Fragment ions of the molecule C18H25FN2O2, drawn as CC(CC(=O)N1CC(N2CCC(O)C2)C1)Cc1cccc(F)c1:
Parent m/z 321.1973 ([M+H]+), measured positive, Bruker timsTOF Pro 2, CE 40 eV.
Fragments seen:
S (30-100%):
100.076 [C5H10NO+] 108.081 [C7H10N+] 109.045 [C7H6F+] 126.092 [C7H12NO+]
M (5-30%):
70.065 [C4H8N+] 82.066 [C5H8N+] 88.076 [C4H10NO+] 96.081 [C6H10N+] 112.076 [C6H10NO+] 114.092 [C6H12NO+] 142.110 [C7H14N2O+] 143.118 [C7H15N2O+] 144.102 146.053 [C10H7F+] 161.077 [C11H10F+] 179.087 [C11H12FO+]
Collision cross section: 170.8
